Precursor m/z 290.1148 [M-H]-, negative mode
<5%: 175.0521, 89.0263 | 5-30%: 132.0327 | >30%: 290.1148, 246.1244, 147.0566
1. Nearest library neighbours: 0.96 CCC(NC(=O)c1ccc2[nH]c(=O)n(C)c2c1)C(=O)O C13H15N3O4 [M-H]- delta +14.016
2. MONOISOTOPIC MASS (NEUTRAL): 291.1219
3. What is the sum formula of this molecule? C14H17N3O4
4. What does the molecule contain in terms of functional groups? carboxylic acid; amide; benzene ring; imidazole
5. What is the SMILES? CC(C)C(NC(=O)c1ccc2[nH]c(=O)n(C)c2c1)C(=O)O
6. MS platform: Bruker timsTOF Pro 2
7. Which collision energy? 20/40/60 eV combined
8. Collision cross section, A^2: 187.7
